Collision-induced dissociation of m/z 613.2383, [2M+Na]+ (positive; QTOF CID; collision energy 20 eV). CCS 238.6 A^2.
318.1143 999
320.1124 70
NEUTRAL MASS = 295.1242
FORMULA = C15H21NO3S
